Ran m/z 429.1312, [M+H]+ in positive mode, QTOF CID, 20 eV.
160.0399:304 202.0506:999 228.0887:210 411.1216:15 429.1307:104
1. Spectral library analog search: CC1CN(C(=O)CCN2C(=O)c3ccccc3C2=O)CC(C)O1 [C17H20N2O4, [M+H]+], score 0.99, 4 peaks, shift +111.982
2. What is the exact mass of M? 428.1233
3. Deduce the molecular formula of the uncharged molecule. C22H16N6O4
4. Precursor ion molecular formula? C22H17N6O4+
5. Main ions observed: 228.0887 C11H10N5O+; 202.0506 C11H8NO3+; 160.0399 C9H6NO2+
6. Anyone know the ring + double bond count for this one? 18
7. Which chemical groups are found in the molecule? amide; imide; benzene ring; pyrazole; pyrimidine
8. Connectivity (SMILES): O=C(CCN1C(=O)c2ccccc2C1=O)Nc1ccc(-n2ncc3c(=O)[nH]cnc32)cc1
